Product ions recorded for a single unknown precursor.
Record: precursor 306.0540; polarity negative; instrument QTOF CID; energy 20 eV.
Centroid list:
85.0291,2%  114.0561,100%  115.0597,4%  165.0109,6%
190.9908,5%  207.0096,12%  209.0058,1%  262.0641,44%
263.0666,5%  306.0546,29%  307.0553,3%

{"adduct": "[M-H]-", "formula": "C15H14ClNO4", "smiles": "CC1(C(=O)O)CN(C(=O)Cc2coc3cc(Cl)ccc23)C1"}
